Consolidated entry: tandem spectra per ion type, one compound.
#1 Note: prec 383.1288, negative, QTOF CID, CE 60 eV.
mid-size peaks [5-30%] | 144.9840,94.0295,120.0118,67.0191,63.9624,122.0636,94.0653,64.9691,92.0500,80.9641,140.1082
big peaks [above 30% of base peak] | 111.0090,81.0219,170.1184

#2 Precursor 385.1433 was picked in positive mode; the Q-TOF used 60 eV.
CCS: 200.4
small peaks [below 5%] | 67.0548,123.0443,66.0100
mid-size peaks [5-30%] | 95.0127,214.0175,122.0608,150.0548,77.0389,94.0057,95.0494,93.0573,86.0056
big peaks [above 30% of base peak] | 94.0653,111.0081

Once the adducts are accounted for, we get 384.1361 from 383.1288 as [M-H]-, 384.1360 from 385.1433 as [M+H]+.
Neutral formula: C17H24N2O6S
Main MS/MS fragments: from the [M+H]+ precursor, 214.0175 C8H8NO4S+; 122.0608 C7H8NO+; 111.0081 C5H3O3+; 95.0127 C5H3O2+; 94.0653 C6H8N+
Structure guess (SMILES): N(C1CC1)S(=O)(=O)c1ccc(C(=O)OCC(=O)NC2CCCCCC2)o1
